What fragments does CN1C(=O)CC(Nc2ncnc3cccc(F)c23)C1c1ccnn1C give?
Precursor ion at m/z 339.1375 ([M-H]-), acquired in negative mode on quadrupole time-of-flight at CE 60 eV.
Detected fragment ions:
- DOMINANT, > 30 %: 135.0358
- INTERMEDIATE, 5–30 %: 115.0288 / 162.0469
- MINOR, ≤ 5 %: 88.0184 / 110.0404 / 160.0299 / 166.0426
CCS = 179.1
